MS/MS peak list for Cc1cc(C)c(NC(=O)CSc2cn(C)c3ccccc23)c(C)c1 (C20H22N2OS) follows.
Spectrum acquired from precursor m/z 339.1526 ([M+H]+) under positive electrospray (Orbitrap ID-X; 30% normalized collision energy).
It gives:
Mass, Rel. Int. %
132.081, 3
134.096, 6
135.104, 3
136.112, 30
162.037, 100
166.068, 18
176.053, 4
204.048, 2
208.079, 8
